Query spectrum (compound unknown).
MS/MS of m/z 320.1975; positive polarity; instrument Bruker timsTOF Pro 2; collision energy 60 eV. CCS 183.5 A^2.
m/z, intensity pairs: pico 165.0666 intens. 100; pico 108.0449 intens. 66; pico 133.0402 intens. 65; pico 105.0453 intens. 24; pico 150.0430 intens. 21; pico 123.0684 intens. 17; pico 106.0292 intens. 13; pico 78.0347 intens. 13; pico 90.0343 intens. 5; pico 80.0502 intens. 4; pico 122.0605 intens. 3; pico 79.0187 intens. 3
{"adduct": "[M+H]+", "formula": "C17H25N3O3", "smiles": "COc1ccc(CNC(=O)N2CC(C)(C)OC3CCCC32)cn1"}
